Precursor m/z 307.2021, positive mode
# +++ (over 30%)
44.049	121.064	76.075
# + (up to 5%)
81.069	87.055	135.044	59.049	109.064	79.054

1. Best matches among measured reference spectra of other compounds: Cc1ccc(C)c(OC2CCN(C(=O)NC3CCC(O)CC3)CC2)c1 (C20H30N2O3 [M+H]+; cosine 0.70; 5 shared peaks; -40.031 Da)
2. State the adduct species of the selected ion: [M+H]+
3. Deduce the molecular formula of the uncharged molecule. C17H26N2O3
4. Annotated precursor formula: C17H27N2O3+
5. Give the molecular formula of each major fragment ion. 121.064 C8H9O+, 76.075 C3H10NO+, 44.049 C2H6N+
6. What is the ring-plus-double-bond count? 6
7. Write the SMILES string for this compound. O(C)CCNC(=O)NCC1(c2ccc(OC)cc2)CCCC1
8. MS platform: Orbitrap ID-X
9. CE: NCE 60%
